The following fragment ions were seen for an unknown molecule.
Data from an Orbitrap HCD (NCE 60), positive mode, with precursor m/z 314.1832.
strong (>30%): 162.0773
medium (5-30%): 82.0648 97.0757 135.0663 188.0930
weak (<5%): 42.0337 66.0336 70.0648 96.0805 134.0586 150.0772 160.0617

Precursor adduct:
[M+H]+
Molecule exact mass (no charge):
313.1763
Give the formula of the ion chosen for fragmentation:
C14H20N9+
Fragment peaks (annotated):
162.0773 C7H8N5+, 135.0663 C6H7N4+, 97.0757 C5H9N2+
Which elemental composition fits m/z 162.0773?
C7H8N5+
The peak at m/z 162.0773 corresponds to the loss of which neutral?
C7H12N4
So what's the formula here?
C14H19N9
Degrees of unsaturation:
10
What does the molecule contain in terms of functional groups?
tertiary amine
Tentative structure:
Cc1nnc2ccc(N3CC(N(C)CCn4ccnn4)C3)nn12
